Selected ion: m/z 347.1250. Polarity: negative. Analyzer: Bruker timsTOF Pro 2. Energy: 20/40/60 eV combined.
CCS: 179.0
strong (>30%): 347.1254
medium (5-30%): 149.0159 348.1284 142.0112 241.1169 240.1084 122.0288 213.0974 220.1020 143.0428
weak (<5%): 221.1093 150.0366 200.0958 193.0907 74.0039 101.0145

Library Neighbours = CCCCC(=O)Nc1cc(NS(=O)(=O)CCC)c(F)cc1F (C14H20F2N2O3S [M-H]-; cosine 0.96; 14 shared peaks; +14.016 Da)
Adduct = [M-H]-
Candidate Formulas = C15H22F2N2O3S (+1.0 ppm), C10H20N8O4S (-1.6 ppm), C16H21N4O3P (-8.2 ppm), C11H24ClF2N4O2P (+8.4 ppm); 84 CHNOPSFCl formulas within 10 ppm
Formula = C15H22F2N2O3S
Groups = amide, aniline nitrogen, sulfonamide, benzene ring, aryl fluoride
Smiles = CCCS(=O)(=O)Nc1cc(NC(=O)CCC(C)C)c(F)cc1F
